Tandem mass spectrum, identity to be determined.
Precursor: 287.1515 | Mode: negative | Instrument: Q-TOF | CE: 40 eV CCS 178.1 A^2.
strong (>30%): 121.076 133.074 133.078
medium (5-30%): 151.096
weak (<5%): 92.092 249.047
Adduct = [M-H]-
Formula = C15H20N4O2
Smiles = Cn1cccc1CNC(=O)C1CCCOC1c1ccn[nH]1
